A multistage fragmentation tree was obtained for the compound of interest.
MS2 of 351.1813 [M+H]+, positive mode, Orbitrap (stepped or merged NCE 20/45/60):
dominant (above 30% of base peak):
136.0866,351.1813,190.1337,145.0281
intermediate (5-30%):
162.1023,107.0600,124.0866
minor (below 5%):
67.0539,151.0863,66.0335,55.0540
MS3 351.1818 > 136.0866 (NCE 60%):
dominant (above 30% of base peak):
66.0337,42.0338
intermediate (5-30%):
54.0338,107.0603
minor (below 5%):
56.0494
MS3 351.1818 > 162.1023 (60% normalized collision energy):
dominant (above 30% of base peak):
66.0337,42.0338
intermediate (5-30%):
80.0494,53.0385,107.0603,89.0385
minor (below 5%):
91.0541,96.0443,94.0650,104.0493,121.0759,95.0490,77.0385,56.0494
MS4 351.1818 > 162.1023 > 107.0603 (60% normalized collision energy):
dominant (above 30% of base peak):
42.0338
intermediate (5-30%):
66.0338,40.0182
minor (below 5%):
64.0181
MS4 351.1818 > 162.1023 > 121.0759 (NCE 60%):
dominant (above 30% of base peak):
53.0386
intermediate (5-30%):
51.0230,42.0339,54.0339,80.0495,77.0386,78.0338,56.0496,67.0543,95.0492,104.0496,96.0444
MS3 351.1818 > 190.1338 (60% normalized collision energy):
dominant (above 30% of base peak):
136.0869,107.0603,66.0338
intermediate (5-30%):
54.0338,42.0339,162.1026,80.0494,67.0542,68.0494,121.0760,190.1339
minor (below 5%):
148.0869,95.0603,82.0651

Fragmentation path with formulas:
C20H23N4O2+ -(C13H13NO2)-> C7H10N3+
C20H23N4O2+ -(C11H11NO2)-> C9H12N3+ -(C3H5N)-> C6H7N2+
C20H23N4O2+ -(C11H11NO2)-> C9H12N3+ -(C2H3N)-> C7H9N2+
C20H23N4O2+ -(C9H7NO2)-> C11H16N3+
{"formula": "C20H22N4O2", "smiles": "C1CC(NC(=O)c2cc3ccccc3o2)CCN1c1cc(C)nc(C)n1"}
